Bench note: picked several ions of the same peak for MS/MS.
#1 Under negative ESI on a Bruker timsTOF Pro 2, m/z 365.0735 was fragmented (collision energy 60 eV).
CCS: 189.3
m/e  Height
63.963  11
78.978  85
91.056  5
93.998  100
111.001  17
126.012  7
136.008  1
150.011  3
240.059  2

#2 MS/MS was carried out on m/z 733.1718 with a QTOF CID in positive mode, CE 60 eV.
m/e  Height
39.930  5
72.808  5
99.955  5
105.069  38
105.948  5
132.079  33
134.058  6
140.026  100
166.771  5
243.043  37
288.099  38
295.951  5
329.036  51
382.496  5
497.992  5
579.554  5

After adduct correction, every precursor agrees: 366.0808 from 365.0735 as [M-H]-; 366.0823 from 733.1718 as [2M+H]+.
What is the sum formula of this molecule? C17H19ClN2O3S
Give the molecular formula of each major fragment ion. from the [M-H]- precursor, 126.012 C6H5ClN-, 111.001 C6H4Cl-, 93.998 CH4NO2S-, 91.056 C7H7-, 63.963 O2S-
What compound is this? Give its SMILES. Cc1ccc(CNC(=O)CN(c2ccc(Cl)cc2)S(C)(=O)=O)cc1
